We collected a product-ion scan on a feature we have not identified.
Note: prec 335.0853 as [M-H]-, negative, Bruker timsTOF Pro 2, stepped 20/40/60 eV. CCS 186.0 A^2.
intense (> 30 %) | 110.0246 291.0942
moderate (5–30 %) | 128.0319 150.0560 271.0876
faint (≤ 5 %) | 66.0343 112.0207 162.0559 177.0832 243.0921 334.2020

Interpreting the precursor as [M-H]- gives M = 335.0853 + 1.0073, i.e. 336.0926 Da.
Mass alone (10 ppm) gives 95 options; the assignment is C16H14F2N2O4, error +1.2 ppm, RDBE 10.
The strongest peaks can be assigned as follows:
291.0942 C15H13F2N2O2-, loss of carbon dioxide (CO2)
271.0876 C15H12FN2O2-, loss of CHFO2
243.0921 C14H12FN2O-, loss of C2HFO3
162.0559 C9H8NO2-, loss of C7H5F2NO2
150.0560 C8H8NO2-, loss of C8H5F2NO2
128.0319 C6H4F2N-, loss of C10H9NO4
110.0246 C5H4NO2-, loss of C11H9F2NO2
66.0343 C4H4N-, loss of C12H9F2NO4
Likely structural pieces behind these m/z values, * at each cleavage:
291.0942 *c1ccc(C(=O)NC2CCN(c3c(F)cccc3F)C2)o1
128.0319 *N(*)c1c(F)cccc1F
110.0246 *NC(=O)c1ccc(*)o1
66.0343 *C1CCN(*)C1
Match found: C16H14F2N2O4 / O=C(O)c1ccc(C(=O)NC2CCN(c3c(F)cccc3F)C2)o1
